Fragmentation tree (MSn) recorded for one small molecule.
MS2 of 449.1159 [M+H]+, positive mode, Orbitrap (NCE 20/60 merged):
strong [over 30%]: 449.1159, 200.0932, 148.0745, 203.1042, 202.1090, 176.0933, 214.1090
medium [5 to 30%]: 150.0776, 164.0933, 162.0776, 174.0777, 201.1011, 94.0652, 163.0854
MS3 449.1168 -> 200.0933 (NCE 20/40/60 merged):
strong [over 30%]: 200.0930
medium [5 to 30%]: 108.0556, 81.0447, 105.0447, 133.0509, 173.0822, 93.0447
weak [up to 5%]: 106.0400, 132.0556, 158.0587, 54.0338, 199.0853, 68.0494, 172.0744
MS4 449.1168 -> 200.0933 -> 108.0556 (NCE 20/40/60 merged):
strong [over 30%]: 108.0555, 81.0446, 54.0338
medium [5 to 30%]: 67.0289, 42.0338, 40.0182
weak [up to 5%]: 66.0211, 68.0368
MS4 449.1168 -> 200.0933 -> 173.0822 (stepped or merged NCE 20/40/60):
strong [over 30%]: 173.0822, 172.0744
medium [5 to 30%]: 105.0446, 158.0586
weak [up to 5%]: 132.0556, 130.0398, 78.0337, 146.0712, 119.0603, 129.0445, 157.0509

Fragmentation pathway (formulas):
C19H22ClN6O3S+ -(C9H12ClNO3S)-> C10H10N5+ -(CHN)-> C9H9N4+
What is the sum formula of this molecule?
C19H21ClN6O3S
Which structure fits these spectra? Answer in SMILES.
COc1ccc(Cl)cc1S(=O)(=O)N1CC2CN(c3ncnc4c3ncn4C)CC2C1
